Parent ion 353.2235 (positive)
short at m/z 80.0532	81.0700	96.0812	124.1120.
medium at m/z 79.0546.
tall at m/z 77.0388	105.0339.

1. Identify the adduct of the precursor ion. [M+H]+
2. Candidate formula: C22H28N2O2
3. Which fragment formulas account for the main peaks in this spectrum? 105.0339 C7H5O+, 79.0546 C6H7+, 77.0388 C6H5+
4. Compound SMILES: C#CCCCCC(=O)NC1(C2CCN(C(=O)c3ccccc3)CC2)CC1
5. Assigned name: N-[1-(1-benzoylpiperidin-4-yl)cyclopropyl]hept-6-ynamide
6. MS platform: Bruker timsTOF Pro 2
7. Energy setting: 60 eV
8. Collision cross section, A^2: 182.4
